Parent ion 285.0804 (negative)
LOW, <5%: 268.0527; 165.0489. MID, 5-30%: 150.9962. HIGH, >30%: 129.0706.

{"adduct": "[M-H]-", "formula": "C16H15ClN2O", "fragments": "165.0489 C10H10Cl-, 150.9962 C8H4ClO-, 129.0706 C10H9-", "groups": "amide; benzene ring; pyridine; aryl chloride", "smiles": "O=C(Nc1ccncc1)C1(c2ccccc2Cl)CCC1", "instrument": "Bruker timsTOF Pro 2", "collision_energy": "40 eV"}
